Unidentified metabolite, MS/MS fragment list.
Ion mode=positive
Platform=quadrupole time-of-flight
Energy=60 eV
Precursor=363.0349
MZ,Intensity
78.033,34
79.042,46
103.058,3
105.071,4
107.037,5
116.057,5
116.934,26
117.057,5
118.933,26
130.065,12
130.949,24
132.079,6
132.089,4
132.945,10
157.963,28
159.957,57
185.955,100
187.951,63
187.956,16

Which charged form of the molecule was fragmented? [M+H]+. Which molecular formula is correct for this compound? C16H15BrN2O3. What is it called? 2-(4-bromo-1-methyl-1H-pyrrole-2-carbonyl)-1,2,3,4-tetrahydroisoquinoline-3-carboxylic acid. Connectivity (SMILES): Cn1cc(Br)cc1C(=O)N1Cc2ccccc2CC1C(=O)O.
